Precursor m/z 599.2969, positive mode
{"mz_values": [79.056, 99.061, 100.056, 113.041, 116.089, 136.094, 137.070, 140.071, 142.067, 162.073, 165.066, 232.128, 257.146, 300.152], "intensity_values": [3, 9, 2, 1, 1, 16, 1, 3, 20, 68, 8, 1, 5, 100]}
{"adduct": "[2M+H]+", "formula": "C14H19F2N3O2", "fragments": "300.152 C14H20F2N3O2+, 165.066 C8H9N2O2+, 162.073 C7H10F2NO+, 136.094 C6H12F2N+, 99.061 C6H8F+", "smiles": "Cc1noc(C2CC2)c1NC(=O)N1CCCC(F)(F)CC1", "name": "N-(5-cyclopropyl-3-methyl-1,2-oxazol-4-yl)-4,4-difluoroazepane-1-carboxamide", "instrument": "Bruker timsTOF Pro 2", "collision_energy": "stepped 20/40/60 eV", "ccs": "239.1"}
